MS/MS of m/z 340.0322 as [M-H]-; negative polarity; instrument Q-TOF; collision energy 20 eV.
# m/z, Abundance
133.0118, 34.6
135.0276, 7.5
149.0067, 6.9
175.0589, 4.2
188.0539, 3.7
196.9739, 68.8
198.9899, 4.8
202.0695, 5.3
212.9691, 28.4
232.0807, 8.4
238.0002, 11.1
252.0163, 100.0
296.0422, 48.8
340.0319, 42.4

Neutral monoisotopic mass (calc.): 341.0392
Which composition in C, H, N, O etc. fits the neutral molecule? C14H15NO5S2
Annotate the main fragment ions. 296.0422 C13H14NO3S2-, 252.0163 C11H10NO2S2-, 238.0002 C10H8NO2S2-, 196.9739 C8H5O2S2-, 133.0118 C8H5S-
So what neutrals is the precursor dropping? CO2 (carbon dioxide) to 296.0422
Substructures: carboxylic acid, sulfonamide, benzene ring, morpholine, thiophene
Structure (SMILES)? CC1OCCN(S(=O)(=O)c2csc3ccccc23)C1C(=O)O
Which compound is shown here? (2R,3S)-4-(1-benzothiophene-3-sulfonyl)-2-methylmorpholine-3-carboxylic acid
